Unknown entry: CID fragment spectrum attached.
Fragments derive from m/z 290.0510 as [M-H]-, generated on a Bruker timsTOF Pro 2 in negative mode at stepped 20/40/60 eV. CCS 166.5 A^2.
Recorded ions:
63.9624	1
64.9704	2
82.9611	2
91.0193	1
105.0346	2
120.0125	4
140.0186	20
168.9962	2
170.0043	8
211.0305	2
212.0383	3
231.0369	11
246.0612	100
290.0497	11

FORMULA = C11H14FNO5S
SMILES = COc1cc(C(=O)O)ccc1S(=O)(=O)N(C)CCF
